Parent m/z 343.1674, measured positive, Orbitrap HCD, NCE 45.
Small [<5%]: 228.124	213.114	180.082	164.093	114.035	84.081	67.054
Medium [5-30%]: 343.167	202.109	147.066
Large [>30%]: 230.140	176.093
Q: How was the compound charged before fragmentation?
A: [M+H]+
Q: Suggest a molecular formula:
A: C17H19FN6O
Q: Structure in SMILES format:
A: Cc1nc(N2CCC(COc3ccc(F)cn3)C2)c2cnn(C)c2n1
